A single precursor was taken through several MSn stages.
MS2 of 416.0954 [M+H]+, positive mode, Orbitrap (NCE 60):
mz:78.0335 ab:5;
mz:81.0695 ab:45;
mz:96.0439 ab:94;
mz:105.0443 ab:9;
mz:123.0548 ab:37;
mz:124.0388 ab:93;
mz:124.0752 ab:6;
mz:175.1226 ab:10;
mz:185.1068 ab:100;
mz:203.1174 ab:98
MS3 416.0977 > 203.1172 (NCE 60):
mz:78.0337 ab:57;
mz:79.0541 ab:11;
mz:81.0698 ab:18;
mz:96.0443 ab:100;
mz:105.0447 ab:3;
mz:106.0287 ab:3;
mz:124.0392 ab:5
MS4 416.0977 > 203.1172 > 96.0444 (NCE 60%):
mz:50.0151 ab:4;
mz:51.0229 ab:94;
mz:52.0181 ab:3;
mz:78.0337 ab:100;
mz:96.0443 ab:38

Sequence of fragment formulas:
C20H23BrN3O2+ -(C8H8BrNO)-> C12H15N2O+
Q: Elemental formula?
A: C20H22BrN3O2
Q: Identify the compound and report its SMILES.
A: Cc1ccc(NC(=O)C2(NC(=O)c3ccccn3)CCCCC2)cc1Br
